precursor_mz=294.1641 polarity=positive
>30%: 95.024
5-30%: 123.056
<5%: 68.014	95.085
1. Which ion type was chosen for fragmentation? [M+H]+
2. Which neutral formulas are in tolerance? C15H23N3OS (+2.2 ppm), C14H28ClNOS (-4.1 ppm), C17H21F2NO (-7.8 ppm); 18 CHNOPSFCl formulas within 10 ppm
3. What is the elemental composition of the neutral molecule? C15H23N3OS
4. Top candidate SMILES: CCn1cc(C(=O)N2CCSC3(CCCCC3)C2)cn1
5. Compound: 4-(1-ethyl-1H-pyrazole-4-carbonyl)-1-thia-4-azaspiro[5.5]undecane
6. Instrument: Bruker timsTOF Pro 2
7. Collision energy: 60 eV
8. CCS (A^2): 170.5
